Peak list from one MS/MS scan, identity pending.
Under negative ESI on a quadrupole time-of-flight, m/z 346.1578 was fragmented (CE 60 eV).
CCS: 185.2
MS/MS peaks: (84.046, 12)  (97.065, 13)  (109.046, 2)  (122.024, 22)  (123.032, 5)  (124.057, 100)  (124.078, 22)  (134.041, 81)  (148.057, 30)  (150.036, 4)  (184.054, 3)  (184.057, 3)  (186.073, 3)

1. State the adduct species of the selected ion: [M-H]-
2. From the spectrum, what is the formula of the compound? C18H22FN3O3
3. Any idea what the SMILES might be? CNC(=O)C1(C(=O)NC2CCCN(c3ccc(F)cc3C)C2=O)CC1
